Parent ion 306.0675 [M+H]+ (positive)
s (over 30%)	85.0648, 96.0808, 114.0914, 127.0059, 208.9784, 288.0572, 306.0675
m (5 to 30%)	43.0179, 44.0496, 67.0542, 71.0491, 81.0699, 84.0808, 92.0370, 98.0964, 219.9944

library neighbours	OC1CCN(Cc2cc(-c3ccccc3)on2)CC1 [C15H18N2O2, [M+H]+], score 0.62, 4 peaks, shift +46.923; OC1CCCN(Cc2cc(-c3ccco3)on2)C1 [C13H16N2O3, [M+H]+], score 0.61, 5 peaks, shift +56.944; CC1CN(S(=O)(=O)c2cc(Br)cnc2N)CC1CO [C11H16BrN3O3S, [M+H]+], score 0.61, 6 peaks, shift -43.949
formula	C11H16ClN3O3S
smiles	Nc1ncc(Cl)cc1S(=O)(=O)N1CCCC(O)CC1
instrument	Orbitrap ID-X, MSn scans merged into one pseudo-MS2
collision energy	NCE 20/30/40/60 merged
